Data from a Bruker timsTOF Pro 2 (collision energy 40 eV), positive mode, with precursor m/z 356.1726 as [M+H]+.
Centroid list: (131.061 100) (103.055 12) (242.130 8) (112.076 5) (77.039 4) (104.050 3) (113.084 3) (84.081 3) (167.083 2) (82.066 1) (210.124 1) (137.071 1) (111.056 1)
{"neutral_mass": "355.1644", "precursor_ion": "C18H22N5O3+", "fragments": "242.130 C14H16N3O+; 131.061 C8H7N2+; 112.076 C6H10NO+; 104.050 C7H6N+; 77.039 C6H5+", "diagnostic_ions": "77.039 = phenyl", "formula": "C18H21N5O3", "rdbe": "11", "groups": "amide, benzene ring, pyrazole", "smiles": "CN(C(=O)Cn1ncc2ccccc21)C1COCC1Oc1cnn(C)c1"}
